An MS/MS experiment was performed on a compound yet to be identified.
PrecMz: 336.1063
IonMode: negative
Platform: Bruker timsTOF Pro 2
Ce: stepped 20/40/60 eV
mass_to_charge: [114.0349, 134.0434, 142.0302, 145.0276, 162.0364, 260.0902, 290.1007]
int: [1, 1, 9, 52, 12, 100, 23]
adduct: [M+HCOO]-
formula: C13H16F3NO3
groups: amide; alcohol; benzene ring; trifluoromethyl
name: 2-hydroxy-N-{2-hydroxy-1-[2-(trifluoromethyl)phenyl]ethyl}-2-methylpropanamide
smiles: CC(C)(O)C(=O)NC(CO)c1ccccc1C(F)(F)F
